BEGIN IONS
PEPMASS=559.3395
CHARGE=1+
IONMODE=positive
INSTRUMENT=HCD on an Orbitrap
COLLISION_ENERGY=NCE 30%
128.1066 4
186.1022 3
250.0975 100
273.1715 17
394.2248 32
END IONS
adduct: [M+H]+
candidate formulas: C32H42N6O3 (+0.7 ppm), C25H48ClN8O2P (-0.7 ppm), C24H52ClFN6OS2 (+1.0 ppm), C27H42F4N6O2 (+3.0 ppm); 105 CHNOPSFCl formulas within 5 ppm
formula: C32H42N6O3
groups: alcohol, tertiary amine, aniline nitrogen, benzene ring, pyridine, morpholine, imidazole
smiles: Cc1ccc(CCCO)c(NCc2ccc3nc(NCCCN4CCOCC4)n(Cc4nc(C)ccc4O)c3c2)c1
